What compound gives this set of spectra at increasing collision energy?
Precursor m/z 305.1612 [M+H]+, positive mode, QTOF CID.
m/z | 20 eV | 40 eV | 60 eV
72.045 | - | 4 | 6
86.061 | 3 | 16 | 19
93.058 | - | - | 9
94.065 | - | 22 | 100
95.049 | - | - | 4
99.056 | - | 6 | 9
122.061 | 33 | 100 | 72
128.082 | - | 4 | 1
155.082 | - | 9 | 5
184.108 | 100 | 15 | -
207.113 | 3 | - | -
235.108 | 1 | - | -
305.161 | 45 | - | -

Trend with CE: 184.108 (C8H14N3O2+) dominant early, 94.065 (C6H8N+) dominant late.
Q: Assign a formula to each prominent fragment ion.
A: 184.108 C8H14N3O2+, 122.061 C7H8NO+, 94.065 C6H8N+, 86.061 C4H8NO+
Q: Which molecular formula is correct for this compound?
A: C15H20N4O3
Q: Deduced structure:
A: CCc1nnc(C2CN(Cc3nc(C)ccc3O)CCO2)o1
